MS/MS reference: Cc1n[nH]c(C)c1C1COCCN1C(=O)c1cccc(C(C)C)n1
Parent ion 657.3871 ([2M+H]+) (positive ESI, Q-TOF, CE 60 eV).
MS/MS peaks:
93.0705 [4], 120.0810 [10] (C8H10N+), 139.0882 [10] (C7H11N2O+), 147.0925 [6] (C9H11N2+), 191.1190 [100] (C11H15N2O+)
CCS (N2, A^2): 250.2
